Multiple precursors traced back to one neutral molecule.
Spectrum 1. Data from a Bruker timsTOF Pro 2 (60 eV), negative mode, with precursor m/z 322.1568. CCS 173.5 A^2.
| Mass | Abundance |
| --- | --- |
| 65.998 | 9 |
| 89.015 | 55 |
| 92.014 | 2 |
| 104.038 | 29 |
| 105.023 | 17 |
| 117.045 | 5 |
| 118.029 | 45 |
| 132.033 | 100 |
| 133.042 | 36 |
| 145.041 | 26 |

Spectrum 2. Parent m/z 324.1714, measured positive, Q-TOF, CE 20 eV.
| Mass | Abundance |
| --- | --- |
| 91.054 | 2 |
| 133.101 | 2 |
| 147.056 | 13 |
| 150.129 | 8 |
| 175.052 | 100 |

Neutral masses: 323.1641 from 322.1568 as [M-H]-; 323.1641 from 324.1714 as [M+H]+.
What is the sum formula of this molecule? C19H21N3O2
Top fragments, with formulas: from the [M-H]- precursor, 133.042 C7H5N2O-, 132.033 C7H4N2O-, 118.029 C7H4NO-, 104.038 C6H4N2-, 89.015 C5HN2-
Structural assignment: Cc1ccn(CC(=O)NCC(C)(C)c2ccccc2)c(=O)c1C#N
State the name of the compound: 2-(3-cyano-4-methyl-2-oxo-1,2-dihydropyridin-1-yl)-N-(2-methyl-2-phenylpropyl)acetamide
